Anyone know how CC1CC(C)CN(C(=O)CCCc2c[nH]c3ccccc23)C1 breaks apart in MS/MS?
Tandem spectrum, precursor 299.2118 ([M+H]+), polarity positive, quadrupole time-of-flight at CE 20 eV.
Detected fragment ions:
(114.129, 89) C7H16N+
(168.138, 2) C10H18NO+
(182.155, 16) C11H20NO+
(186.092, 100) C12H12NO+
(299.213, 27) C19H27N2O+
